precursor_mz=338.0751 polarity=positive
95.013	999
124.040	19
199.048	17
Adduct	[M+H]+
Formula	C15H10F3N3O3
Rdbe	11
Smiles	O=C(NCc1nc(-c2cccc(C(F)(F)F)c2)no1)c1ccco1
Instrument	Bruker timsTOF Pro 2
Collision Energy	40 eV
Ccs	172.3
